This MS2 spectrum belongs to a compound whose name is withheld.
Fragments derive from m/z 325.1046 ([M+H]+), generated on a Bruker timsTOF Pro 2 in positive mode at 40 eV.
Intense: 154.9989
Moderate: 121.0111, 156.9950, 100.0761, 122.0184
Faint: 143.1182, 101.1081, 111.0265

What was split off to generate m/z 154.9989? C8H14N2O2. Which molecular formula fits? C15H20N2O2S2. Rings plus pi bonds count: 7. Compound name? 1-(4-{4H,6H,7H-thieno[3,2-c]thiopyran-4-carbonyl}-1,4-diazepan-1-yl)ethan-1-one. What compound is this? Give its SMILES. CC(=O)N1CCCN(C(=O)C2SCCc3sccc32)CC1.
